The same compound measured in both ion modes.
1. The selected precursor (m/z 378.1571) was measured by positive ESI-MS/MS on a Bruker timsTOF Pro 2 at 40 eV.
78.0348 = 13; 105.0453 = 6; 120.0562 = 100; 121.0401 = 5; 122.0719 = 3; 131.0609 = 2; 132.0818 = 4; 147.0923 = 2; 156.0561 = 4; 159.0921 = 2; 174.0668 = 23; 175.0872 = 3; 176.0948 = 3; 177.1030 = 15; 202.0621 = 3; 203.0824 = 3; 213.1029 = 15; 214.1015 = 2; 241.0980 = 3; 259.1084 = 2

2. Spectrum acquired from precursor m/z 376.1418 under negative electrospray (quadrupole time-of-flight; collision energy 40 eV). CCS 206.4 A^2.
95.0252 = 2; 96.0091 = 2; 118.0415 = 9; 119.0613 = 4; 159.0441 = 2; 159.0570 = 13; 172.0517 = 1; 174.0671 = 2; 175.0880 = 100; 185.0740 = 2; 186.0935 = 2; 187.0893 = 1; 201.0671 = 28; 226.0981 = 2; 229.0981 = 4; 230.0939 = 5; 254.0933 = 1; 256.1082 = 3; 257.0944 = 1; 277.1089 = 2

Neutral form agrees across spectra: 377.1498 from 378.1571 as [M+H]+; 377.1491 from 376.1418 as [M-H]-.
Formula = C20H19N5O3
Fragments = from the [M+H]+ precursor, 213.1029 C13H13N2O+; 177.1030 C10H13N2O+; 174.0668 C9H8N3O+; 120.0562 C6H6N3+; 78.0348 C5H4N+
Smiles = O=C(CCc1nc(-c2ccccn2)no1)Nc1ccc2c(c1)CCCC(=O)N2
